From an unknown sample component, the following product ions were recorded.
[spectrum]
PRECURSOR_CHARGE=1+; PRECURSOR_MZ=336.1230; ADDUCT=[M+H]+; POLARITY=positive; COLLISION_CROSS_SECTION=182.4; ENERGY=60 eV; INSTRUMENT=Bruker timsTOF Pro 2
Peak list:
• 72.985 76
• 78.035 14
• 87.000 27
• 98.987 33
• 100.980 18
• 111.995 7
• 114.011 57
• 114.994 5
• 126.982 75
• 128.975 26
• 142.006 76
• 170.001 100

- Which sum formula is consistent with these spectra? C15H18ClN5O2
- Compound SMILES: COc1ncc(C(=O)N2CCCCC2c2n[nH]c(C)n2)cc1Cl
- Proposed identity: 3-chloro-2-methoxy-5-[2-(5-methyl-1H-1,2,4-triazol-3-yl)piperidine-1-carbonyl]pyridine
